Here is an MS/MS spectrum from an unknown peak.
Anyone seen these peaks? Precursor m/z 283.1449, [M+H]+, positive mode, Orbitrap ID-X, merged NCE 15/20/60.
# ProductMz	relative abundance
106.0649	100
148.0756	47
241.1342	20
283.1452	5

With [M+H]+ as the ion type, we get M = 283.1449 - 1.0073 = 282.1376.
Even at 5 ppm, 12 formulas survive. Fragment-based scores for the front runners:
C10H18N8S +0.4 ppm, 60%
C14H19FN2O3 -1.2 ppm, 100%
C17H18N2O2 +2.8 ppm, 100%
C7H16F2N8O2 +4.2 ppm, 40%
Parsimony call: C17H18N2O2 (+2.8 ppm, RDBE 10) beats C14H19FN2O3, which covers the fragments equally but needs more heteroatom kinds.
Annotated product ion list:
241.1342 C15H17N2O+, loss of ketene (C2H2O)
148.0756 C9H10NO+, loss of C8H9NO
106.0649 C7H8N+, loss of C10H11NO2
Pretty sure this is CC(=O)Nc1ccc(Cc2ccc(NC(C)=O)cc2)cc1 - formula checks out as C17H18N2O2.
Q: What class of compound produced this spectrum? Benzene and substituted derivatives / Diphenylmethanes
